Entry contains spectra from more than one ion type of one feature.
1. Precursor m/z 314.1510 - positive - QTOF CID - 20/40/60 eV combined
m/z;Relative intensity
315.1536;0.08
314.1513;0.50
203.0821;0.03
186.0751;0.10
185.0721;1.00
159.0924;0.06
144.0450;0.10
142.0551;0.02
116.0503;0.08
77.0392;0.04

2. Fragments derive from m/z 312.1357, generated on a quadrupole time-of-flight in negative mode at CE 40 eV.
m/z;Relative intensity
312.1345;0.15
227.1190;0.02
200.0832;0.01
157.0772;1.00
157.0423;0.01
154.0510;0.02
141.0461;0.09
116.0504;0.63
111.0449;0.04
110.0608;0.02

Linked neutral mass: 313.1437 from 314.1510 as [M+H]+; 313.1430 from 312.1357 as [M-H]-
Provide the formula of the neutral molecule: C17H19N3O3
Give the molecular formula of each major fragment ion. from the [M+H]+ precursor, 185.0721 C11H9N2O+; 159.0924 C10H11N2+; 77.0392 C6H5+
Structure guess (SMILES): Cc1nn(-c2ccccc2)cc1C(=O)NC1CCC(C(=O)O)C1
